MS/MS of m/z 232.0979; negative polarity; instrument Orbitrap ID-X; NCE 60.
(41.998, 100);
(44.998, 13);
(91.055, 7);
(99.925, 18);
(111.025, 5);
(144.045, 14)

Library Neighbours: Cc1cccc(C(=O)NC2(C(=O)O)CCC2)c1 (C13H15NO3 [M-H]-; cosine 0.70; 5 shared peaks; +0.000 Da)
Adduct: [M-H]-
Formula: C13H15NO3
Precursor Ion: C13H14NO3-
Fragments: 91.055 C7H7-; 44.998 CHO2-; 41.998 CNO-
Class: Carboxylic acids and derivatives
Np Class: Alkaloids; Pseudoalkaloids
Groups: carboxylic acid; lactam; benzene ring
Smiles: CC(C)C(C(=O)O)N1Cc2ccccc2C1=O
Name: (2R)-3-methyl-2-(1-oxo-2,3-dihydro-1H-isoindol-2-yl)butanoic acid
Reported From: Hericium erinaceus
